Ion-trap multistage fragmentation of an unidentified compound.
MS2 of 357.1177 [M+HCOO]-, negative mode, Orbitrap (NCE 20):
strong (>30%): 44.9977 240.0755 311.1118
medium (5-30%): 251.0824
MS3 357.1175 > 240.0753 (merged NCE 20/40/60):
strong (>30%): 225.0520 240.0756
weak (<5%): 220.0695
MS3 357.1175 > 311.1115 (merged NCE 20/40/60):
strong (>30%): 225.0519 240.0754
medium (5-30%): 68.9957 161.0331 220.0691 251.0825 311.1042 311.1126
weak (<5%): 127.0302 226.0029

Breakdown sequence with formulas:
C15H16F3N4O3- -(C4H7NO3)-> C11H9F3N3-
C15H16F3N4O3- -(CH2O2)-> C14H14F3N4O-
Q: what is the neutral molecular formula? C14H15F3N4O
What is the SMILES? CCNC(=O)CN(C)c1nc(C(F)(F)F)nc2ccccc12
